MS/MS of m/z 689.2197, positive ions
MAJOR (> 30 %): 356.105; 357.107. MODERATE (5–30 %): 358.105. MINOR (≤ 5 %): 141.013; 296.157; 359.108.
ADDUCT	[2M+Na]+
FORMULA	C16H19N3O3S
INSTRUMENT	Bruker timsTOF Pro 2
COLLISION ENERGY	20/40/60 eV combined
CCS	258.1
